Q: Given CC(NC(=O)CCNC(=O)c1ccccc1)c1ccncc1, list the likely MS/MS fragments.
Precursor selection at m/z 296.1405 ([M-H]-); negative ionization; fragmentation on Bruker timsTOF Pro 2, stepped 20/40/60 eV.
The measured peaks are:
above 30% of base peak: 120.0463 [C7H6NO-], 163.0874 [C9H11N2O-], 175.0877 [C10H11N2O-], 296.1410 [C17H18N3O2-] | 5-30%: 78.0360 [C5H4N-], 84.0465 [C4H6NO-], 148.0634 [C8H8N2O-] | below 5%: 92.0508 [C6H6N-], 160.0640 [C9H8N2O-]
Collision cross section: 173.1
